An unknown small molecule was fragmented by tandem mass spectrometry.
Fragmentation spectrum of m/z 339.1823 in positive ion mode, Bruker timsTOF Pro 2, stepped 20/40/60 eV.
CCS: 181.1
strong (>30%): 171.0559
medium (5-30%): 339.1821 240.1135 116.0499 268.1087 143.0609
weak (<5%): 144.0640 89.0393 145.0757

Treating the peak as [M+H]+ leaves a neutral of 339.1823 - 1.0073 = 338.1750 Da.
Neutral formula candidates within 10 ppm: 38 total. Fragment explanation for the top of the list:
C19H22N4O2 +2.2 ppm, 99%
C9H20F2N10O2 +3.4 ppm, 82%
C14H23ClN8 +4.7 ppm, 81%
C12H19FN10O +6.8 ppm, 100%
C12H27FN6S2 +8.2 ppm, 76%
Coverage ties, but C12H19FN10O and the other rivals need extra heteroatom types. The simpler C19H22N4O2 is right (+2.2 ppm; RDBE 11).
Which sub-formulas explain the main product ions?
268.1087 C15H14N3O2+, loss of C4H9N
240.1135 C14H14N3O+, loss of C5H9NO
171.0559 C10H7N2O+, loss of C9H16N2O
143.0609 C9H7N2+, loss of C10H16N2O2
Substructure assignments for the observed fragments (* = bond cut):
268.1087 *C(=O)C1CCCN1C(=O)c1cncn1-c1ccccc1
240.1135 *C1CCCN1C(=O)c1cncn1-c1ccccc1
171.0559 *C(=O)c1cncn1-c1ccccc1
143.0609 *c1cncn1-c1ccccc1
In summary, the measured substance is C=CCN(C)C(=O)C1CCCN1C(=O)c1cncn1-c1ccccc1, of composition C19H22N4O2.
